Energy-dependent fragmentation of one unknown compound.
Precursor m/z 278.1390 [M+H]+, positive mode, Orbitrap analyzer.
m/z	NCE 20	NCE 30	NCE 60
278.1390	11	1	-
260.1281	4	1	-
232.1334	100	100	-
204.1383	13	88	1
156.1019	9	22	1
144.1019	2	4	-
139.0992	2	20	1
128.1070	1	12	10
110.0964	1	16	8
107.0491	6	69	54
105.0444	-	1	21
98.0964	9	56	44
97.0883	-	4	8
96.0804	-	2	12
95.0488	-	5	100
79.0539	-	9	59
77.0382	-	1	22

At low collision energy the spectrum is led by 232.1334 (C14H18NO2+); at high energy, 95.0488 (C6H7O+) takes over.
FORMULA: C15H19NO4
SMILES: O(CC(=O)N1CCCC(C)C1C(=O)O)c1ccccc1
NAME: 3-methyl-1-(2-phenoxyacetyl)piperidine-2-carboxylic acid
